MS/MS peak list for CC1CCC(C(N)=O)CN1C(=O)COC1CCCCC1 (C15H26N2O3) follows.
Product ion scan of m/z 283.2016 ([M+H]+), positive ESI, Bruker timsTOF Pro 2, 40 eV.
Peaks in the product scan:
(79.054) 5 <C6H7+>, (81.070) 21 <C6H9+>, (83.086) 12 <C6H11+>, (91.055) 3 <C7H7+>, (98.097) 79 <C6H12N+>, (108.081) 45 <C7H10N+>, (109.065) 11 <C7H9O+>, (110.096) 4 <C7H12N+>
(114.055) 2 <C5H8NO2+>, (114.091) 4 <C6H12NO+>, (126.092) 71 <C7H12NO+>, (138.091) 3 <C8H12NO+>, (143.118) 9 <C7H15N2O+>, (155.119) 2 <C8H15N2O+>, (156.102) 31 <C8H14NO2+>, (166.087) 100 <C9H12NO2+>
(183.113) 3 <C9H15N2O2+>, (184.097) 13 <C9H14NO3+>, (201.125) 4 <C9H17N2O3+>
